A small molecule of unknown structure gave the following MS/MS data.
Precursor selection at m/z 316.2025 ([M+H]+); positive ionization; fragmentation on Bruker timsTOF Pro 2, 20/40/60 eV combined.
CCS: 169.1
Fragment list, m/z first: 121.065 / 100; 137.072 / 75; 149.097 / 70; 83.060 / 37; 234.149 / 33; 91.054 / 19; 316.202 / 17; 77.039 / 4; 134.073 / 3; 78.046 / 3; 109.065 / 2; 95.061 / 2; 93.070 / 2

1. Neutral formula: C18H25N3O2
2. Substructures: amide, methoxy, benzene ring, pyrazole
3. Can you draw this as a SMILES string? c1c(C)cnn1CCC(=O)N(C)C(C)Cc1ccc(OC)cc1
